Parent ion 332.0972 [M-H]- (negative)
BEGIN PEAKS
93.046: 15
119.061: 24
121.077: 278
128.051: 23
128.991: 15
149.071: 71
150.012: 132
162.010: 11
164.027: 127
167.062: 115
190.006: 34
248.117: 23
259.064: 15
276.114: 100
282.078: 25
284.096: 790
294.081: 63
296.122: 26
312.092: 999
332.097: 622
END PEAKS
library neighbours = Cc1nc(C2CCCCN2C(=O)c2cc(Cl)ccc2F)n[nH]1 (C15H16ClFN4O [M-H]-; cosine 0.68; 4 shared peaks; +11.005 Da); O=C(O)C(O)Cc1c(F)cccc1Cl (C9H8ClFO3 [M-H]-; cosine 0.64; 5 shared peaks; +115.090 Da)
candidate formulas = C17H17ClFN3O (+0.2 ppm), C9H21ClFN5O3S (+2.1 ppm), C17H20ClN3S (-6.5 ppm), C13H23Cl2F2NO2 (-8.7 ppm), C20H13F2N3 (-9.8 ppm); 67 CHNOPSFCl formulas within 10 ppm
formula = C17H17ClFN3O
fragments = 312.092 C17H15ClN3O-; 284.096 C16H15ClN3-; 164.027 C9H7ClN-; 150.012 C8H5ClN-; 121.077 C7H9N2-
name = N-[(1R,2S)-2-(2-chloro-6-fluorophenyl)cyclopropyl]-4,5,6,7-tetrahydro-2H-indazole-3-carboxamide
smiles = Clc1cccc(F)c1C1CC1NC(=O)c1[nH]nc2c1CCCC2
instrument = Bruker timsTOF Pro 2
collision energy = 20/40/60 eV combined
ccs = 191.5
